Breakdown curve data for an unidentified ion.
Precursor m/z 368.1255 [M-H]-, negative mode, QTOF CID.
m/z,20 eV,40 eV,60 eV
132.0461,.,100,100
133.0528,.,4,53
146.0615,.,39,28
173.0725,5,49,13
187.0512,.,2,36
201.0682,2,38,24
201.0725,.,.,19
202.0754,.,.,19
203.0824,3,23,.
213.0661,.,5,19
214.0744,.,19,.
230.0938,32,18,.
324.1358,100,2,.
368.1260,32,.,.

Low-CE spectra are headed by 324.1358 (C18H18N3O3-); high-CE spectra are headed by 132.0461 (C8H6NO-).
1. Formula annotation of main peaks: 324.1358 C18H18N3O3-, 230.0938 C12H12N3O2-, 203.0824 C11H11N2O2-, 202.0754 C11H10N2O2-, 201.0682 C11H9N2O2-, 173.0725 C10H9N2O-, 146.0615 C9H8NO-, 132.0461 C8H6NO-
2. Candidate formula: C19H19N3O5
3. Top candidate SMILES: C(c1cc(C(=O)O)c(C)o1)N(C)C(=O)c1cc(C2CC2)nc2onc(C)c12
